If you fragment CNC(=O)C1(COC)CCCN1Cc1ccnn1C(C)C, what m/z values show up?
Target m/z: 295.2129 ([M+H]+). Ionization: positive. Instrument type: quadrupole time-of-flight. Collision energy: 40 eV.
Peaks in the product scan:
INTENSE (>30%) at m/z 81.045.
MODERATE (5-30%) at m/z 114.092 123.092.
